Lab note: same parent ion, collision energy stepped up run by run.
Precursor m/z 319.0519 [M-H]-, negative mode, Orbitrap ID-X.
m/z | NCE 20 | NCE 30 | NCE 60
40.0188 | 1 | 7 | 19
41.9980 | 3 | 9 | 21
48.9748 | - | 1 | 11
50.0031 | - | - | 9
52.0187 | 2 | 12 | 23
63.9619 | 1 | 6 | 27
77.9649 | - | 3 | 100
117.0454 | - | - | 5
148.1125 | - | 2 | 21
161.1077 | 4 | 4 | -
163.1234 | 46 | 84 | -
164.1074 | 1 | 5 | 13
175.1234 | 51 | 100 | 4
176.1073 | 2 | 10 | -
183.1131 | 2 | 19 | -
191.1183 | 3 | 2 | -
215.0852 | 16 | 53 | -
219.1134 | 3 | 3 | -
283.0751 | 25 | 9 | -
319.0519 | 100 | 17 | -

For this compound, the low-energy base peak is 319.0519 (C12H16ClN2O4S-) and the high-energy base peak is 77.9649 (NO2S-).
Q: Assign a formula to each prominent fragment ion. 283.0751 C12H15N2O4S-, 77.9649 NO2S-, 63.9619 O2S-, 52.0187 C3H2N-, 48.9748 HOS-, 41.9980 CNO-, 40.0188 C2H2N-. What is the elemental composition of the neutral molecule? C12H17ClN2O4S. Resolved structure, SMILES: CCC1CCCN(C(=O)c2cc(S(N)(=O)=O)oc2Cl)C1.
